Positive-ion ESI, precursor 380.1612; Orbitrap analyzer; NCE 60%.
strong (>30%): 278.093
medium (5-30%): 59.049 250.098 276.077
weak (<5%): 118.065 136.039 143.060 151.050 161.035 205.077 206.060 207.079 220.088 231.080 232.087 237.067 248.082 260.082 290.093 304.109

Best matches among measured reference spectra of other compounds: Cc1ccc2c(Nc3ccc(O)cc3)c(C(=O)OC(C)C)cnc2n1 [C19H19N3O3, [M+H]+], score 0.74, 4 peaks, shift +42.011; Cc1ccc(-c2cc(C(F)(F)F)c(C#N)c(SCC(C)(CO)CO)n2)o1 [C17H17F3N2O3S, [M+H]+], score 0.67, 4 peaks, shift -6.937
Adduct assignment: [M+H]+
Formula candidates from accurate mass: C14H18F5N7 (-1.2 ppm), C22H17N7 (-1.6 ppm), C10H24ClF2N7O4 (-1.9 ppm), C21H21N3O4 (+1.9 ppm), C12H26N7O3PS (-4.3 ppm); 44 CHNOPSFCl formulas within 5 ppm
Which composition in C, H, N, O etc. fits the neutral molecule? C21H21N3O4
Identify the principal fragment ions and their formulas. 278.093 C16H12N3O2+; 276.077 C16H10N3O2+; 250.098 C15H12N3O+; 118.065 C8H8N+; 59.049 C3H7O+
How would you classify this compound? Organoheterocyclic compounds > Diazanaphthalenes > Benzodiazines
2D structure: c1c(C#C)cccc1Nc1ncnc2cc(OCCOC)c(OCCO)cc12
